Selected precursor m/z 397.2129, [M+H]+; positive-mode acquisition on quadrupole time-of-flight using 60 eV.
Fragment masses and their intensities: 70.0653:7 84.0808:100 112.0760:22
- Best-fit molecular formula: C23H28N2O4
- Main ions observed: 112.0760 C6H10NO+, 84.0808 C5H10N+, 70.0653 C4H8N+
- Elucidated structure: COc1cc(CNC2c3ccccc3CC2O)ccc1OCC(=O)N1CCCC1
